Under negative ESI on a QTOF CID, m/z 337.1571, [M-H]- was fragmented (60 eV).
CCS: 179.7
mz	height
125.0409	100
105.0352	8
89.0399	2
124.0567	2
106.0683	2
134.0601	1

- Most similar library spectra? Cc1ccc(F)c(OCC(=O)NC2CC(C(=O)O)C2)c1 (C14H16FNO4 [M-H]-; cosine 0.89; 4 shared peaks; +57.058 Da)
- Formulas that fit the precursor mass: C17H23FN2O4 (+0.6 ppm), C10H20F6N6 (-2.9 ppm), C17H26ClF3O (+5.8 ppm); 43 CHNOPSFCl formulas within 10 ppm
- Chemical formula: C17H23FN2O4
- Deduce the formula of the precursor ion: C17H22FN2O4-
- Deduced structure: C1CC(N(C)CC(=O)O)CCN1C(=O)COc1cc(C)ccc1F
